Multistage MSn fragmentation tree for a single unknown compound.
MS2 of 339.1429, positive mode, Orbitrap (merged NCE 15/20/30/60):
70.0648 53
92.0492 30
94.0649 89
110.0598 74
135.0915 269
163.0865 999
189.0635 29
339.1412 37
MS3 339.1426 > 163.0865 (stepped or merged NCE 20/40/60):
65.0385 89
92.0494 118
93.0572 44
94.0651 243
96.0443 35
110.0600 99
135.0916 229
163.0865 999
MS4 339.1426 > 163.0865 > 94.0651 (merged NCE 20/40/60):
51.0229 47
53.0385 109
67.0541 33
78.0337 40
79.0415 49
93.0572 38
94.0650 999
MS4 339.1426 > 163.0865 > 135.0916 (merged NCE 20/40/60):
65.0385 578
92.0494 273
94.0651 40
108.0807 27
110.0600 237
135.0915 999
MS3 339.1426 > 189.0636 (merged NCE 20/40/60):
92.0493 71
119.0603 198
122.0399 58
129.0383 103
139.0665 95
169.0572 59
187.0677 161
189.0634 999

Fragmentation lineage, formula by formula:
C16H18F3N4O+ -(C7H7F3N2)-> C9H11N2O+ -(C3H3NO)-> C6H8N+
C16H18F3N4O+ -(C7H7F3N2)-> C9H11N2O+ -(CO)-> C8H11N2+
C16H18F3N4O+ -(C8H10N2O)-> C8H8F3N2+
Question: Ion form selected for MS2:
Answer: [M+H]+
Question: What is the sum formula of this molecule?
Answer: C16H17F3N4O
Question: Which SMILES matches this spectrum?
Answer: Cc1cccc(N(C)C(=O)Cn2nc(C(F)(F)F)c3c2CCC3)n1
